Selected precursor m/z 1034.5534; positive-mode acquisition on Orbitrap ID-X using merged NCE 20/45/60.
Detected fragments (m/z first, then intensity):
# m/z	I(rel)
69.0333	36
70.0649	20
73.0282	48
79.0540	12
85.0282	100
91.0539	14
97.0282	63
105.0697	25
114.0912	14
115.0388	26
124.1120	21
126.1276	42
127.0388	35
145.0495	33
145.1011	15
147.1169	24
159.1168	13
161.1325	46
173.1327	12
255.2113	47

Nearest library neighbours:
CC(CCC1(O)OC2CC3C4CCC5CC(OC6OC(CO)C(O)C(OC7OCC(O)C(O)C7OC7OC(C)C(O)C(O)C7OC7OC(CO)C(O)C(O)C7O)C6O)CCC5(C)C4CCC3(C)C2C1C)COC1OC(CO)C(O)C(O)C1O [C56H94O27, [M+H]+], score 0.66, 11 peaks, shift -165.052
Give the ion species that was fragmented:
[M+H]+
Neutral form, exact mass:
1033.5458
Formula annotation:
C50H83NO21
Write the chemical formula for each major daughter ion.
97.0282 C5H5O2+, 85.0282 C4H5O2+, 73.0282 C3H5O2+
Compound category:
Steroids and steroid derivatives / Steroidal glycosides
What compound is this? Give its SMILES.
CC1CCC2(NC1)OC1CC3C4CCC5CC(OC6OC(CO)C(OC7OC(CO)C(O)C(OC8OCC(O)C(O)C8O)C7OC7OC(CO)C(O)C(O)C7O)C(O)C6O)CCC5(C)C4CCC3(C)C1C2C
Name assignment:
Tomatine
Typical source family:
Solanaceae
